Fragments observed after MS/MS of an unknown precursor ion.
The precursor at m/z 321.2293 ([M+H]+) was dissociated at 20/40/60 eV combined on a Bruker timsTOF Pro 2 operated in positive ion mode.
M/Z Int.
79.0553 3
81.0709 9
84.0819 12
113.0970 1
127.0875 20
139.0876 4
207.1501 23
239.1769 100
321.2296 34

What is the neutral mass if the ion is [M+H]+? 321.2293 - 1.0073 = 320.2220 Da.
Candidates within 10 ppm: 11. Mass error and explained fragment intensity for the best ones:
C14H29FN4O3 -1.1 ppm, 12%
C17H28N4O2 +2.5 ppm, 86%
C15H33N2O3P -2.7 ppm, 14%
C10H25FN10O +7.3 ppm, 28%
C14H32N4O2S -8.0 ppm, 12%
In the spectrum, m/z 239.1769 is attributed to C13H23N2O2+ from C17H28N4O2, which C10H25FN10O cannot reproduce.
The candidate C17H28N4O2 wins on explained fragment intensity; error +2.5 ppm, RDBE 6.
Consistent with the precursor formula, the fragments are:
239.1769 C13H23N2O2+, loss of C4H6N2
207.1501 C12H19N2O+, loss of C5H10N2O
127.0875 C6H11N2O+, loss of C11H18N2O
84.0819 C5H10N+, loss of C12H19N3O2
81.0709 C6H9+, loss of C11H20N4O2
Fragment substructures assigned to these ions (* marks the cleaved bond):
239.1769 *CC1CCCN1C(=O)NC1CCCCC1OC
207.1501 *CC1CCCN1C(=O)NC1CCCCC1*
127.0875 *CC1CCCN1C(=O)N*
84.0819 *CC1CCCN1*
Verdict: COC1CCCCC1NC(=O)N1CCCC1Cn1ccnc1C (formula C17H28N4O2).
